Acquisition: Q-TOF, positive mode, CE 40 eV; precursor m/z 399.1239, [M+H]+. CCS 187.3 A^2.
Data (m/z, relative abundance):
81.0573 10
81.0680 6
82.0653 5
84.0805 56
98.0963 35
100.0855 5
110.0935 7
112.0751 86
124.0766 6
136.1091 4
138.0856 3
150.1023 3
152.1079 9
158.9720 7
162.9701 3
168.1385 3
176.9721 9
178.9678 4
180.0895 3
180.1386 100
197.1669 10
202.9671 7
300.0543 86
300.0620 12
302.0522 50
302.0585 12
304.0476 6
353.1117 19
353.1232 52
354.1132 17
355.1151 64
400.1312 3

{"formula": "C19H24Cl2N2O3", "smiles": "O=C(O)C(c1cccc(Cl)c1Cl)N1CCC(CN2CCCCC2=O)CC1"}
